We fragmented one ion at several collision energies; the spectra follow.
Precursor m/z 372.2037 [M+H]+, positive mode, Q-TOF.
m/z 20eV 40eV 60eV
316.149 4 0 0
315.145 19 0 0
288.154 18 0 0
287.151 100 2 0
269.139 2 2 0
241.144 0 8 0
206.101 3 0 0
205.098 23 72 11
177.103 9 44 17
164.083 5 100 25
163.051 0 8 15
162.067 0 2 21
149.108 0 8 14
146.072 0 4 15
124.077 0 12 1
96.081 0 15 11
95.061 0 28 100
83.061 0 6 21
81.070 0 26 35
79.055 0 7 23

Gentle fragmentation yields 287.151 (C15H19N4O2+) as the main ion, while stronger fragmentation makes 95.061 (C5H7N2+) the main ion.
- Which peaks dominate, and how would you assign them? 315.145 C16H19N4O3+; 287.151 C15H19N4O2+; 205.098 C11H13N2O2+; 177.103 C10H13N2O+; 164.083 C8H10N3O+; 162.067 C8H8N3O+; 149.108 C9H13N2+; 146.072 C8H8N3+
- Neutral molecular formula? C19H25N5O3
- Structure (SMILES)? C=CCNC(=O)C1(NC(=O)c2cc(Cn3cc(C)cn3)on2)CCCCC1
